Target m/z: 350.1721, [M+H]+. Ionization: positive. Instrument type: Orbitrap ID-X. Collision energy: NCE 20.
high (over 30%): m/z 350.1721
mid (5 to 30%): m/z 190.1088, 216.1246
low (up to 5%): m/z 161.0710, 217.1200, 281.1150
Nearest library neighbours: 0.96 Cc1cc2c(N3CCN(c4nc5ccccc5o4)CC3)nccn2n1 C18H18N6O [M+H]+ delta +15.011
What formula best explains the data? C18H19N7O
Product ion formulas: 216.1246 C11H14N5+; 190.1088 C9H12N5+
Which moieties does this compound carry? benzene ring, piperazine, imidazole, pyrimidine
Report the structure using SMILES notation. CCn1cnc2c(N3CCN(c4nc5ccccc5o4)CC3)ncnc21
